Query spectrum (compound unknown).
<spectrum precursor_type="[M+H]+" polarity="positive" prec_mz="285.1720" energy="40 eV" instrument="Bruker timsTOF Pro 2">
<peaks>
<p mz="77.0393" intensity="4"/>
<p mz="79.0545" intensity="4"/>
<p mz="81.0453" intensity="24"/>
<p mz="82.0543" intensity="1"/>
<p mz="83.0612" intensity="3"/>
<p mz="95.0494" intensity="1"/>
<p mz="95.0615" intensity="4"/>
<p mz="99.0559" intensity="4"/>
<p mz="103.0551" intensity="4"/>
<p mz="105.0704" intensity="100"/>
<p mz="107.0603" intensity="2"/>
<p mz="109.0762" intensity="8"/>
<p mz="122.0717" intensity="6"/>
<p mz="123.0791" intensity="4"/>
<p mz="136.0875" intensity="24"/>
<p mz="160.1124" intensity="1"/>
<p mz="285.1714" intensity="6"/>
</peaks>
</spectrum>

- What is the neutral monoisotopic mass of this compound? 284.1637
- Give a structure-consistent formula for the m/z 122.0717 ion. C6H8N3+
- Neutral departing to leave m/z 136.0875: C9H11NO
- Substructure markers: 77.0393 = phenyl
- What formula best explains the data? C16H20N4O
- Functional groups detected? amide, tertiary amine, benzene ring, imidazole
- Tentative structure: Cc1cccc(CNC(=O)CN2CCn3cncc3C2)c1
